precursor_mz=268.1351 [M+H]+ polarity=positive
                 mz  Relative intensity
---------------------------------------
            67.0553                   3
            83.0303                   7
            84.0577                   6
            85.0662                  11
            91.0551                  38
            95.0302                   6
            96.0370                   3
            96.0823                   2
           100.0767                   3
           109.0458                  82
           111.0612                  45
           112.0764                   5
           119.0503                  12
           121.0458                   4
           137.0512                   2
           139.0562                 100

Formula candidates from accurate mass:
C14H18FNO3 (+2.8 ppm), C9H19ClFN5O (+6.0 ppm), C12H15F2N5 (-6.5 ppm), C17H17NO2 (+7.1 ppm); 16 CHNOPSFCl formulas within 10 ppm
Molecular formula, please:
C14H18FNO3
Diagnostic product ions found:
109.0458 = fluorobenzyl
SMILES:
Cc1ccc(F)c(OCC(=O)NCC2CCCO2)c1
Instrument:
Bruker timsTOF Pro 2
Energy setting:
40 eV
Collision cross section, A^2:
161.6
